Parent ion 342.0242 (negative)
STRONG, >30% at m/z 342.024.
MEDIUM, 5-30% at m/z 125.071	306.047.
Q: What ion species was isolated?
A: [M-H]-
Q: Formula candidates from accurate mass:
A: C14H15Cl2N3OS (+0.5 ppm), C13H9N7OS2 (+1.4 ppm), C7H6ClF4N9O (-1.5 ppm), C10H16ClFN3O3PS (-2.3 ppm), C10H7F2N7O3S (+4.6 ppm); 55 CHNOPSFCl formulas within 5 ppm
Q: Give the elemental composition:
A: C14H15Cl2N3OS
Q: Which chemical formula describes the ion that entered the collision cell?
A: C14H14Cl2N3OS-
Q: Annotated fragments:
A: 306.047 C14H13ClN3OS-
Q: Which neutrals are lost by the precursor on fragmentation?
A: ClH (hydrogen chloride) to 306.047
Q: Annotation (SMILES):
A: CCCCC(=O)Nc1nnc(Cc2ccc(Cl)cc2Cl)s1
Q: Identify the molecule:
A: N-[5-(2,4-dichlorobenzyl)-1,3,4-thiadiazol-2-yl]pentanamide
Q: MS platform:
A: Orbitrap ID-X
Q: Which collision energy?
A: 20% (normalized)
